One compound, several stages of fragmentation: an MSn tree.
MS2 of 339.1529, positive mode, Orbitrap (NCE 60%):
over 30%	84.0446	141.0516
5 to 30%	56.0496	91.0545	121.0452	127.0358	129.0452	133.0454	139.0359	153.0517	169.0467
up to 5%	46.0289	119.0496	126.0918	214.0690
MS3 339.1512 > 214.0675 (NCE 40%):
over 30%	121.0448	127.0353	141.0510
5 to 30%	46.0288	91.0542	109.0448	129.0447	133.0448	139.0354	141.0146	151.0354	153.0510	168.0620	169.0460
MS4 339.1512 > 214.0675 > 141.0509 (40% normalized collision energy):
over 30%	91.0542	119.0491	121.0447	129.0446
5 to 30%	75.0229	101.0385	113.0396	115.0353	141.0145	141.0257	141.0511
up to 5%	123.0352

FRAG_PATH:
C17H21F2N2O3+ -(C7H11NO)-> C10H10F2NO2+ -(C2H3NO2)-> C8H7F2+
1. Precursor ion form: [M+H]+
2. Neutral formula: C17H20F2N2O3
3. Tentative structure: CC(C)N1C(=O)CCC1C(=O)NC1(c2c(F)cccc2F)COC1
